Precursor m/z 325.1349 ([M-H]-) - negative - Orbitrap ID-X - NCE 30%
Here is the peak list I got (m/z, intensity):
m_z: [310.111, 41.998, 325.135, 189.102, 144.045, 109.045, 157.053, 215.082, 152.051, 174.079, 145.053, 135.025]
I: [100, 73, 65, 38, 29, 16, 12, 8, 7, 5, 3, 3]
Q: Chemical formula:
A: C19H19FN2O2
Q: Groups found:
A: amide; methoxy; benzene ring; indole; aryl fluoride
Q: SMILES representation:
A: COc1ccc2[nH]cc(CCNC(=O)Cc3ccc(F)cc3)c2c1
